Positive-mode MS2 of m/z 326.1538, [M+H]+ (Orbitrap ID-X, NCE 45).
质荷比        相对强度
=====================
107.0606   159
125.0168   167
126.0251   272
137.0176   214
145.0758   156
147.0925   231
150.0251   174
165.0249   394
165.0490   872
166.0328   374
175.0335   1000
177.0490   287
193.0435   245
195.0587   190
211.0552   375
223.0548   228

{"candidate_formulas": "C15H23N3O3S (+1.6 ppm), C13H25F2N3S2 (+2.2 ppm), C10H18F3N7O2 (-2.7 ppm); 21 CHNOPSFCl formulas within 5 ppm", "formula": "C15H23N3O3S", "smiles": "O=S(=O)(c1cccnc1N1CCC(CO)C1)N1CCCCC1"}
